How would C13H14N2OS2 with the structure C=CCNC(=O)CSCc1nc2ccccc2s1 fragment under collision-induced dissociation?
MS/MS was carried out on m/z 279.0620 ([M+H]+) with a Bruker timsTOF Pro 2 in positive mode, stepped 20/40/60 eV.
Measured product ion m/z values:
strong (>30%): 136.023 [C7H6NS+] 148.023 [C8H6NS+] 179.994 [C8H6NS2+] 222.005 [C10H8NOS2+]
medium (5-30%): 109.012 150.034 181.990 194.010 [C9H8NS2+] 279.063 [C13H15N2OS2+]
weak (<5%): 104.050 130.033 [C5H8NOS+] 224.001
